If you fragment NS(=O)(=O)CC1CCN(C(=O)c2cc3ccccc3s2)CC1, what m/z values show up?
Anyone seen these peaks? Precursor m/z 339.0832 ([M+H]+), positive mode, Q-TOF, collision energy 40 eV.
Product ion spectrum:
81.070 <45>; 82.065 <22>; 89.039 <23>; 110.072 <22>; 133.011 <76>; 161.006 <999>; 163.001 <57>
